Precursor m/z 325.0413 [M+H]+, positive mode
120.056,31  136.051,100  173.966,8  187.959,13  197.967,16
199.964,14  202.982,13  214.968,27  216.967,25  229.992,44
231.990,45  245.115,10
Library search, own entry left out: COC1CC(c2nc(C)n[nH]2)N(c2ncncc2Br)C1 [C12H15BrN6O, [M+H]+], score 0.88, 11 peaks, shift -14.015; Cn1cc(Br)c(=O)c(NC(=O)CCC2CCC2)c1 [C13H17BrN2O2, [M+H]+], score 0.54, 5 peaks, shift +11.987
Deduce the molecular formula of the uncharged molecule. C11H13BrN6O
Molecular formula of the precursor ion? C11H14BrN6O+
Determine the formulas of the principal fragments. 245.115 C11H13N6O+; 229.992 C7H9BrN3O+; 197.967 C6H5BrN3+; 173.966 C4H5BrN3+; 136.051 C6H6N3O+; 120.056 C6H6N3+
Structure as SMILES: COC1CC(c2ncn[nH]2)N(c2ncncc2Br)C1
Which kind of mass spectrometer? Bruker timsTOF Pro 2
Energy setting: 40 eV
CCS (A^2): 160.7
